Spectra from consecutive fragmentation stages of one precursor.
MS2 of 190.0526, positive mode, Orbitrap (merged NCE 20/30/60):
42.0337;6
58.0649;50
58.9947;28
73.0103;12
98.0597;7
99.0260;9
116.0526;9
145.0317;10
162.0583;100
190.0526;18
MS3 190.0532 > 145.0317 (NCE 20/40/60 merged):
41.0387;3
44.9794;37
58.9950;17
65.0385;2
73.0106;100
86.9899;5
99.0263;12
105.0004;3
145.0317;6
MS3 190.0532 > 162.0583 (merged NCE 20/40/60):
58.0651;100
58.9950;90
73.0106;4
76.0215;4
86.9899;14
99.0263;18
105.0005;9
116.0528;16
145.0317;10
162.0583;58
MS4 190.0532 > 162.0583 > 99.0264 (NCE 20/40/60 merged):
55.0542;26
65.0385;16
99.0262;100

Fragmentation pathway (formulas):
C7H12NO3S+ -(CH3NO)-> C6H9O2S+
C7H12NO3S+ -(CO)-> C6H12NO2S+ -(CH5NO2)-> C5H7S+
ADDUCT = [M+H]+
FORMULA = C7H11NO3S
SMILES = CC1(C)SCC(C(=O)O)NC1=O
